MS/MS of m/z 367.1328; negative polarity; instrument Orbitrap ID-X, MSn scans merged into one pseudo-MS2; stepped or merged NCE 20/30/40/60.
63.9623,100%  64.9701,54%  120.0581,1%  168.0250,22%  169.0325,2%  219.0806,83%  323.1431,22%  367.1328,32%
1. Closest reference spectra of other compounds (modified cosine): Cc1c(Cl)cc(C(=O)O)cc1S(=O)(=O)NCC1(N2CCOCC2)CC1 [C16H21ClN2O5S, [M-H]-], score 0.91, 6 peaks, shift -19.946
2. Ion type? [M-H]-
3. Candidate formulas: C17H24N2O5S (-1.4 ppm), C15H18F2N6O3 (-2.1 ppm), C16H30FO2PS2 (-2.2 ppm), C23H22F2S (-2.6 ppm), C17H21F5O3 (-2.7 ppm); 48 CHNOPSFCl formulas within 5 ppm
4. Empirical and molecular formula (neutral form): C17H24N2O5S
5. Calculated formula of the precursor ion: C17H23N2O5S-
6. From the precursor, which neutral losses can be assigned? CO2 (carbon dioxide) to 323.1431
7. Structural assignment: Cc1cc(S(=O)(=O)N2CCC3OCCN(C)C3C2)cc(C(=O)O)c1C
8. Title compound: 2,3-dimethyl-5-({4-methyl-octahydro-2H-pyrido[4,3-b][1,4]oxazin-6-yl}sulfonyl)benzoic acid
